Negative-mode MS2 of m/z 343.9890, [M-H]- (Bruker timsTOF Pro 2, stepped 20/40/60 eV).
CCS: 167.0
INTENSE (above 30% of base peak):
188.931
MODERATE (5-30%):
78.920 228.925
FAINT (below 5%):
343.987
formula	C11H12BrN3O5
fragments	228.925 C6H2BrN2O3-; 188.931 C4H2BrN2O2-; 78.920 Br-
rdbe	7
smiles	O=C(O)C1CCCN1C(=O)Cn1cc(Br)c(=O)[nH]c1=O
